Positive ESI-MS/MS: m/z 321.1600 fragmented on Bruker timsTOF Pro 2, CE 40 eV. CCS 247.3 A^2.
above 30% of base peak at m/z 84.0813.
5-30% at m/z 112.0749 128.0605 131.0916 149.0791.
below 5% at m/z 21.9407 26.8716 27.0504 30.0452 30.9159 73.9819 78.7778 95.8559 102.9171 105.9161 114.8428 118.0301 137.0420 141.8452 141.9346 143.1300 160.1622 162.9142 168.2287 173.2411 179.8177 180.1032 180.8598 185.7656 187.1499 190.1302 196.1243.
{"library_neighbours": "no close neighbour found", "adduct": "[M+H]+", "candidate_formulas": "C17H21FN2O3 (-2.8 ppm), C12H25ClN6S (-7.1 ppm), C16H16N8 (+9.2 ppm); 36 CHNOPSFCl formulas within 10 ppm", "formula": "C17H21FN2O3", "fragments": "128.0605 C10H8+; 112.0749 C6H10NO+; 84.0813 C5H10N+", "smiles": "O=C(O)C1CCCN(C(=O)NC2CC(c3cccc(F)c3)C2)C1", "name": "(3S)-1-{[(1r,3r)-3-(3-fluorophenyl)cyclobutyl]carbamoyl}piperidine-3-carboxylic acid"}
